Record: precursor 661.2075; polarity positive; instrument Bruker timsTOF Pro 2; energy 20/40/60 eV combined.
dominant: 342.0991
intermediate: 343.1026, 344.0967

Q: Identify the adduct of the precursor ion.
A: [2M+Na]+
Q: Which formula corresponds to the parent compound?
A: C16H18ClN3O2
Q: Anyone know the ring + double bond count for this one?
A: 9
